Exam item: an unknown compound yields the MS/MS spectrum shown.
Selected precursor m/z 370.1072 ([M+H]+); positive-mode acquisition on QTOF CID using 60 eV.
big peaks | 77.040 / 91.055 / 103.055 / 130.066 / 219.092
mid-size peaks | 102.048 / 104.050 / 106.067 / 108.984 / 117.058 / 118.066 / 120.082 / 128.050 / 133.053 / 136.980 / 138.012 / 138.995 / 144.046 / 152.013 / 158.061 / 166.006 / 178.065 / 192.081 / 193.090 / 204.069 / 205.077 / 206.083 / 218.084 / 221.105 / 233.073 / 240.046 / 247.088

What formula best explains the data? C18H16ClN5O2
Tentative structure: CNC(=O)c1ccc(Cl)c(NC(=O)c2cn(-c3cccc(C)c3)nn2)c1
